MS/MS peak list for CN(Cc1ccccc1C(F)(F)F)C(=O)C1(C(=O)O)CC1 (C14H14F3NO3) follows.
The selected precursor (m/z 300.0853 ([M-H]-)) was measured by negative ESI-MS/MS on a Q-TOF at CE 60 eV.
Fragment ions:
intense (>30%) | 145.027	101.040	139.054
moderate (5-30%) | 134.040	68.996	166.067	126.034	159.062	181.052	200.049	83.050	168.044	105.016	186.053	133.036	194.064
Collision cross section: 165.3
